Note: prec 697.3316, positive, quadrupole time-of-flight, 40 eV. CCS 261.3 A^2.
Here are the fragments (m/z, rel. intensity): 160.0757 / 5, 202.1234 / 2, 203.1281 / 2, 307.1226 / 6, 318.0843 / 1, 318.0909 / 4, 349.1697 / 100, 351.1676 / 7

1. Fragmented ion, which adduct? [2M+H]+
2. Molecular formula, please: C17H24N4O2S
3. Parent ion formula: C34H49N8O4S2+
4. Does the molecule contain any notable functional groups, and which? aniline nitrogen; sulfonamide; benzene ring
5. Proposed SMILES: CC(C)n1cnnc1-c1ccccc1NS(=O)(=O)CC1CCCC1
